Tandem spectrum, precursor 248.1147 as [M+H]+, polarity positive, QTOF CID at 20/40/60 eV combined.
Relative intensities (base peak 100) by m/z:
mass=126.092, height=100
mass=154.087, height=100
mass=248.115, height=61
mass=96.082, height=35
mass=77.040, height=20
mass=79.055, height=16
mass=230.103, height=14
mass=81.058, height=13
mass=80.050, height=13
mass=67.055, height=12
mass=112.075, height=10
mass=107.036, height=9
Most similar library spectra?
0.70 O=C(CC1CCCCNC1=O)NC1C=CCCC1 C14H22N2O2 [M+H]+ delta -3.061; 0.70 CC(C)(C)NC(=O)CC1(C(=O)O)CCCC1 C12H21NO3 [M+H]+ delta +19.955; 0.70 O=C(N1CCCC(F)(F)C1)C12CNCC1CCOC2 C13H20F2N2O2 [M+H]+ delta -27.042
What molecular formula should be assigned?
C11H13N5O2
Annotate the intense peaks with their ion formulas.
154.087 C8H12NO2+; 126.092 C7H12NO+; 96.082 C6H10N+; 79.055 C6H7+; 77.040 C6H5+
In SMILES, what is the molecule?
N#Cc1ncn(CC(=O)N2CC(O)(C3CC3)C2)n1
